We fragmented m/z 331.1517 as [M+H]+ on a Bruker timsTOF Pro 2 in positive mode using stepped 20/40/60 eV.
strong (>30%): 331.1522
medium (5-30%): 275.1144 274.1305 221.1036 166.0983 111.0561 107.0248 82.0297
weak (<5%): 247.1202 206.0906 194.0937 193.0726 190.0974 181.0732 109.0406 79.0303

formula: C15H18N6O3
smiles: Cc1noc(C2CCCN(c3c(C#N)c(=O)n(C)c(=O)n3C)C2)n1
